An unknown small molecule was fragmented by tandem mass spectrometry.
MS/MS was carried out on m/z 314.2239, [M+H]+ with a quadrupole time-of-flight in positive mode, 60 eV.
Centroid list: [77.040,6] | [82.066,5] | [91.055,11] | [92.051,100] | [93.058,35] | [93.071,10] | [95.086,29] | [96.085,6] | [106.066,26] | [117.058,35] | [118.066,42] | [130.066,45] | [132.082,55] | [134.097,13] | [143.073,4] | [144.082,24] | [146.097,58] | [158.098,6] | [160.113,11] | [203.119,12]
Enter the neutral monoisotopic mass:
313.2154
Deduce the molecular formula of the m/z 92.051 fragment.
C6H6N+
Chemical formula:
C19H27N3O
Which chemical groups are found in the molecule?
urea; pyridine; piperidine
SMILES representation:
O=C(NC1CCCC12CC2)N1CCC(Cc2cccnc2)CC1
